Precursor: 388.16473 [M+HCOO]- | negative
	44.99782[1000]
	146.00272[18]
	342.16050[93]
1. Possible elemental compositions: C9H26ClN9OS (-1.2 ppm), C17H21F4N3 (-1.8 ppm), C12H27F2N5S2 (-3.1 ppm), C14H25N5O3S (-3.7 ppm); 20 CHNOPSFCl formulas within 5 ppm
2. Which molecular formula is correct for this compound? C14H25N5O3S
3. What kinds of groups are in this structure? amide; sulfonamide; piperidine
4. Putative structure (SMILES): C1CC(CNC(=O)C(C)(C)C)CN(S(=O)(=O)c2cnnn2C)C1
5. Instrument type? Orbitrap ID-X
6. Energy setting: 20% (normalized)
